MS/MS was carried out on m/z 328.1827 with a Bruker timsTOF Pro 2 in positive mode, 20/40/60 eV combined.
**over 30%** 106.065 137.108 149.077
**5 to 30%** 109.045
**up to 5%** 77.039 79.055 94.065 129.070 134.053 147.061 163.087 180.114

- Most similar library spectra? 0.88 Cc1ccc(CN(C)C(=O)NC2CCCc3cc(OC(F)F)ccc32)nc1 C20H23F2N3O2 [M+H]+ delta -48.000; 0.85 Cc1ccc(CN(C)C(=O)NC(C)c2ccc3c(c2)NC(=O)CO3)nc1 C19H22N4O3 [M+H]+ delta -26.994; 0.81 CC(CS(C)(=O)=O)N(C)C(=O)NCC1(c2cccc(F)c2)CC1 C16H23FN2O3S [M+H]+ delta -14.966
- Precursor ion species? [M+H]+
- Give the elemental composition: C19H22FN3O
- Annotate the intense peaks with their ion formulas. 149.077 C10H10F+; 137.108 C8H13N2+; 109.045 C7H6F+; 106.065 C7H8N+; 77.039 C6H5+
- Are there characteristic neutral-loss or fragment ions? 109.045 = fluorobenzyl; 77.039 = phenyl
- Structure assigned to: 1-(6-fluoro-1,2,3,4-tetrahydronaphthalen-1-yl)-3-methyl-3-[(5-methylpyridin-2-yl)methyl]urea
- Enter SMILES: Cc1ccc(CN(C)C(=O)NC2CCCc3cc(F)ccc32)nc1
